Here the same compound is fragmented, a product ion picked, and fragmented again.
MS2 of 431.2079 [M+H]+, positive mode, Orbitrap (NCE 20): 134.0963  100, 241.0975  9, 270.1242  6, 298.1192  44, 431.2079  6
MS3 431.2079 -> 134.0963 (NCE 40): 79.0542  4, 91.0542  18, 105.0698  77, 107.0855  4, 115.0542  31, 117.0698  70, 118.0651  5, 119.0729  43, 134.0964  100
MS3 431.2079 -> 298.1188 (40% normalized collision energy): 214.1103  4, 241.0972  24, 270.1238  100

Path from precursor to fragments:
C25H27N4O3+ -(C16H15N3O3)-> C9H12N+
C25H27N4O3+ -(C9H11N)-> C16H16N3O3+
Question: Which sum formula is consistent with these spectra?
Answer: C25H26N4O3
Question: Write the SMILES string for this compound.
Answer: O=C(NCC(=O)N1CCc2ccccc2C1)c1ccc2c(=O)n3c(nc2c1)CCCCC3
